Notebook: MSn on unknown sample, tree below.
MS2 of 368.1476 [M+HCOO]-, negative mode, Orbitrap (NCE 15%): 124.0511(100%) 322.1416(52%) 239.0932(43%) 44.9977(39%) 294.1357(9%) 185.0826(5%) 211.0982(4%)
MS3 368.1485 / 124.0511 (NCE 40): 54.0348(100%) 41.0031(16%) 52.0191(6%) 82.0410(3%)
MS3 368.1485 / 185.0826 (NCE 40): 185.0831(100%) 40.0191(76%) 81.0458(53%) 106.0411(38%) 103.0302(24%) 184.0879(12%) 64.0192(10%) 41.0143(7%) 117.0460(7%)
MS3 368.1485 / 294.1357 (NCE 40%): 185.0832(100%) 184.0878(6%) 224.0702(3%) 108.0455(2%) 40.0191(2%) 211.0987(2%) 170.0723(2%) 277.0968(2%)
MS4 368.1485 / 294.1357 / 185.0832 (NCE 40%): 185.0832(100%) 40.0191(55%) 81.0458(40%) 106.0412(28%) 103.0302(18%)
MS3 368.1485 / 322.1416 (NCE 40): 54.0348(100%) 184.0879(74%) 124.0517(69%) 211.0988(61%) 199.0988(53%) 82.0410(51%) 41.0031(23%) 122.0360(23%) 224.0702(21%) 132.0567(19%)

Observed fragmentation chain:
C17H18N7O3-, minus C12H12N4O2 gives C5H6N3O-
C17H18N7O3-, minus C7H9N3O3 gives C10H9N4-
C17H18N7O3-, minus CH2O2 gives C16H16N7O-
{"formula": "C16H17N7O", "smiles": "Cc1cc(N2CC(O)(c3cnnn3C)C2)nc(-c2ccccn2)n1"}
